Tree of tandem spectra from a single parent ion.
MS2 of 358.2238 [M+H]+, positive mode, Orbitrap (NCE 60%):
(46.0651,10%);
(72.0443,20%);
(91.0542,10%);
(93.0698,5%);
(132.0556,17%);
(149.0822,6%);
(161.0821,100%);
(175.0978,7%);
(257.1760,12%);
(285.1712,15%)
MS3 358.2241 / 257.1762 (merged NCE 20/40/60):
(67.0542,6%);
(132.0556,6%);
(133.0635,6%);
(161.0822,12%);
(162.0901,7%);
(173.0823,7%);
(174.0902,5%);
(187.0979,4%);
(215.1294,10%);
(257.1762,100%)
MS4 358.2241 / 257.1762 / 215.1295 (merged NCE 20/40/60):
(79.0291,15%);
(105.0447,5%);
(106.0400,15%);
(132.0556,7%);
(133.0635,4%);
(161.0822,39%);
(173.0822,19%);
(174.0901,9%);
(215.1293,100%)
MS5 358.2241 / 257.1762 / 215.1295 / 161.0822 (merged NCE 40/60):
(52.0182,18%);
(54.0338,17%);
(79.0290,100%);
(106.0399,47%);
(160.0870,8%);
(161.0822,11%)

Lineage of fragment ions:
C19H28N5O2+, minus C4H7NO2 gives C15H21N4+, minus C3H6 gives C12H15N4+, minus C4H6 gives C8H9N4+
Assigned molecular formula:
C19H27N5O2
Connectivity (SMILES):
CCc1nc(C#N)cc(N2CCC(C3CCC(C(=O)N(C)C)O3)CC2)n1
